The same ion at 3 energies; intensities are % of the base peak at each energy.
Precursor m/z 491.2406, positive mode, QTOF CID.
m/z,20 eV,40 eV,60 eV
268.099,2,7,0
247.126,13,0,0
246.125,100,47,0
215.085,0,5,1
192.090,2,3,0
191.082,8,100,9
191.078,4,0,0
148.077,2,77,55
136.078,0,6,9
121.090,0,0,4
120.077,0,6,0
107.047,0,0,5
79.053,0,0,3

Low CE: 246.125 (C13H16N3O2+) most intense. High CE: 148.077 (C9H10NO+) most intense.
Question: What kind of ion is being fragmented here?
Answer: [2M+H]+
Question: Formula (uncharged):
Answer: C13H15N3O2
Question: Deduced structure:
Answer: C#CCNC(=O)NCc1ccc(C(=O)NC)cc1
